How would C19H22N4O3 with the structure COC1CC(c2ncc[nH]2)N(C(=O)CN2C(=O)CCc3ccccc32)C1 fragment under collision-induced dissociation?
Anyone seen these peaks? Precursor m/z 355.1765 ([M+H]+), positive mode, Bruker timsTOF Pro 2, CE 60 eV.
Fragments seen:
[69.0451]=0.05
[105.0705]=0.04
[115.0549]=0.07
[117.0581]=0.19
[119.0611]=0.07
[130.0660]=0.05
[131.0729]=0.03
[132.0816]=1.00
[160.0762]=0.06
